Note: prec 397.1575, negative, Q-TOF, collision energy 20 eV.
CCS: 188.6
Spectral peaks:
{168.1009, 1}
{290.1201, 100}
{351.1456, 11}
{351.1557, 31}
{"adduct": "[M+HCOO]-", "neutral_mass": "352.1598", "formula": "C18H22F2N2O3", "fragments": "351.1557 C18H21F2N2O3-, 290.1201 C16H17FNO3-", "neutral_losses": "CH2O2 (formic acid from the adduct) to 351.1557", "smiles": "CC(=O)NC(CC(=O)N1CCOCC12CCC2)c1ccc(F)cc1F"}
